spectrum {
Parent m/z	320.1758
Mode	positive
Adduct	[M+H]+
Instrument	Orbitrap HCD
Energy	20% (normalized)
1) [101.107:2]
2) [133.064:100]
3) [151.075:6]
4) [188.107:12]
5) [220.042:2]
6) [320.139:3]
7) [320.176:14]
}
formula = C20H21N3O
groups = tertiary amine; benzene ring; imidazole
smiles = Cc1nc2ccccc2n1C1CN(Cc2ccc3c(c2)CCO3)C1
